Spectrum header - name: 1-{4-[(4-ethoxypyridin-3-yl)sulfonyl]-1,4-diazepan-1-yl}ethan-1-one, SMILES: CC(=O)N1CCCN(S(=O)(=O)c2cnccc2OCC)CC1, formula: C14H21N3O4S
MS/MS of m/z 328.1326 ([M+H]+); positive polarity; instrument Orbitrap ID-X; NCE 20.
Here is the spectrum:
(258.091 62) (C10H16N3O3S+)
(286.122 29) (C12H20N3O3S+)
(300.102 45) (C12H18N3O4S+)
(328.133 100) (C14H22N3O4S+)
